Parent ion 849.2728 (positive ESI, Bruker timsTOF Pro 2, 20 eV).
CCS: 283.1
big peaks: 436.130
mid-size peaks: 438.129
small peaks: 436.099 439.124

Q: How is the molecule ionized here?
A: [2M+Na]+
Q: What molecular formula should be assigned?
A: C21H23N3O4S
